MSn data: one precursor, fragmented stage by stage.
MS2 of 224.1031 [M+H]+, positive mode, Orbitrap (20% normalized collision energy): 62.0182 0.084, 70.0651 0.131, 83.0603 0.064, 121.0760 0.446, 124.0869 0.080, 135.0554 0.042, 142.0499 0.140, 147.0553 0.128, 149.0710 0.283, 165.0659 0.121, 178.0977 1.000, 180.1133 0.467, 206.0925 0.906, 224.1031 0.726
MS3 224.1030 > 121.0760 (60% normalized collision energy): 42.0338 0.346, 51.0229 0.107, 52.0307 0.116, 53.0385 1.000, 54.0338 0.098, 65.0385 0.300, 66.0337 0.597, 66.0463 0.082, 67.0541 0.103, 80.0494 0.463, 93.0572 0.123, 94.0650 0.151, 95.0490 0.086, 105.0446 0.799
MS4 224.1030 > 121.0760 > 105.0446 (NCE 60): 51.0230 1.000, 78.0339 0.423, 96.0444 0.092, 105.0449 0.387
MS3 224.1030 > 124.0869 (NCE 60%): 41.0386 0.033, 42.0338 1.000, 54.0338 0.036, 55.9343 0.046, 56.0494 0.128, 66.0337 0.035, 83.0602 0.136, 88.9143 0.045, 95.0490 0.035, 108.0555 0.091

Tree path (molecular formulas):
C10H14N3O3+ -(C3H5NO3)-> C7H9N2+ -(CH4)-> C6H5N2+
C10H14N3O3+ -(C4H4O3)-> C6H10N3+
Question: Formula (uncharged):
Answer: C10H13N3O3
Question: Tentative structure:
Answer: CN1C(=O)CC(C(=O)O)C1c1cnn(C)c1
